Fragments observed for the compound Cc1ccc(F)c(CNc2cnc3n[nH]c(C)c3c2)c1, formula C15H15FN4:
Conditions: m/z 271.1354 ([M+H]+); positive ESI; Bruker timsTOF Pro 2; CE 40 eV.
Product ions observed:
77.039 (3), 80.037 (4), 93.045 (2), 93.058 (3), 94.054 (4), 103.055 (6), 107.048 (9), 119.061 (2), 120.056 (12), 120.068 (2), 121.064 (42), 123.061 (41), 134.072 (3), 147.066 (4), 148.075 (100), 161.082 (3), 235.098 (2), 236.106 (2), 251.130 (3), 271.136 (5)
CCS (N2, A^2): 165.1
